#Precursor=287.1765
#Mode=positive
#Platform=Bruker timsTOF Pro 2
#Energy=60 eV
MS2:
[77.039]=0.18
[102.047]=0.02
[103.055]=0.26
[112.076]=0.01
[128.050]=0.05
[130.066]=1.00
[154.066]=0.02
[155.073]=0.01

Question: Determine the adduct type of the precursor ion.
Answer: [M+H]+
Question: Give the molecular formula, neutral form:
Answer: C17H22N2O2
Question: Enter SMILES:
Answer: CCOC1CC(C(=O)N(C)Cc2cccc3[nH]ccc23)C1
